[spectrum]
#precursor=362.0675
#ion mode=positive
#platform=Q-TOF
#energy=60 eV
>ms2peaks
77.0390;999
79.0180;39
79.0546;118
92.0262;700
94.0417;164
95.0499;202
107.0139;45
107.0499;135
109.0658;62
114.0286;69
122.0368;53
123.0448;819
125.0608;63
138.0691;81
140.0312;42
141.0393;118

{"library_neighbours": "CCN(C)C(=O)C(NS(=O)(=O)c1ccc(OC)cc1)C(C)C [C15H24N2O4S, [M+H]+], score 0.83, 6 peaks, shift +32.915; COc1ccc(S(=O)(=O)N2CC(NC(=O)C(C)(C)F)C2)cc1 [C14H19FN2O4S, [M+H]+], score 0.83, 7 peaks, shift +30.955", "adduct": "[M+H]+", "candidate_formulas": "C15H12ClF4N3O (-0.8 ppm), C12H15F4NO5S (-1.3 ppm), C15H14F3NO4S (+1.8 ppm), C10H9F6N5O3 (-2.0 ppm), C13H14ClF2N5OS (+7.4 ppm); 121 CHNOPSFCl formulas within 10 ppm", "formula": "C15H14F3NO4S", "precursor_ion": "C15H15F3NO4S+", "fragments": "94.0417 C6H6O+; 92.0262 C6H4O+; 79.0546 C6H7+; 77.0390 C6H5+", "smiles": "COc1ccc(OC)c(S(=O)(=O)Nc2ccccc2C(F)(F)F)c1"}
